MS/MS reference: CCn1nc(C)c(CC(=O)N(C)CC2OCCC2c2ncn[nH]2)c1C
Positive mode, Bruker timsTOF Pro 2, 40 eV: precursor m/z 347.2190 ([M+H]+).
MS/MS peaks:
mz[137.108]=100
mz[152.083]=53
mz[109.077]=23
mz[110.073]=8
mz[183.125]=6
mz[165.103]=4
mz[122.072]=4
mz[124.087]=3
CCS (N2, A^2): 187.2
